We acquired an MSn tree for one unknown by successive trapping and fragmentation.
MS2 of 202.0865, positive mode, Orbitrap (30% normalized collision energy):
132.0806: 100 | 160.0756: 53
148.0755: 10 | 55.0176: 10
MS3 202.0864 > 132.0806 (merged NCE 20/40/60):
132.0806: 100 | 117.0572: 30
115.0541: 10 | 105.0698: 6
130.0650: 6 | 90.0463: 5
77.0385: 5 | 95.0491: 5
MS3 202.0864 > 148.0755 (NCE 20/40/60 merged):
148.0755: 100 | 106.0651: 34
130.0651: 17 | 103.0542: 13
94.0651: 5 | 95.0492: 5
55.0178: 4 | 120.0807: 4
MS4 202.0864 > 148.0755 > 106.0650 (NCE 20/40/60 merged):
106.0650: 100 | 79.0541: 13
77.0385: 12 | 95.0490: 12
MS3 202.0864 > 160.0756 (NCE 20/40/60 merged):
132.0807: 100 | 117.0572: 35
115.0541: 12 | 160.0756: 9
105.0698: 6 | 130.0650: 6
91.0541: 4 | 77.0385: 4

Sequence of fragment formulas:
C12H12NO2+ -(C3H2O2)-> C9H10N+
C12H12NO2+ -(C3H2O)-> C9H10NO+ -(C2H2O)-> C7H8N+
C12H12NO2+ -(C2H2O)-> C10H10NO+
Which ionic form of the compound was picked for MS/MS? [M+H-H2O]+
What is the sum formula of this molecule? C12H13NO3
Name: 3-(2-oxo-1,2,3,4-tetrahydroquinolin-1-yl)propanoic acid
Deduced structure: O=C(O)CCN1C(=O)CCc2ccccc21
